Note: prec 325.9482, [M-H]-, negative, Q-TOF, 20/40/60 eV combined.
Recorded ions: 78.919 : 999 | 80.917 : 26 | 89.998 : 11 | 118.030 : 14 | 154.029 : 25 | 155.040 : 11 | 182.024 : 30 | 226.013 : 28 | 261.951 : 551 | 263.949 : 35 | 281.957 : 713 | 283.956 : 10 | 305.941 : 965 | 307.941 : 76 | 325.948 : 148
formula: C12H7BrFNO4
smiles: O=C(O)c1ccc(F)c(NC(=O)c2coc(Br)c2)c1
name: 3-(5-bromofuran-3-amido)-4-fluorobenzoic acid
